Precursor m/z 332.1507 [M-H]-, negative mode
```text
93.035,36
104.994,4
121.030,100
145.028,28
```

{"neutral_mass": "333.1576", "formula": "C18H23NO5", "groups": "carboxylic acid, amide, benzene ring", "smiles": "O=C(O)C1CCCC(C(=O)NCCc2ccc3c(c2)OCCO3)C1", "instrument": "Bruker timsTOF Pro 2", "collision_energy": "60 eV", "ccs": "183.2"}
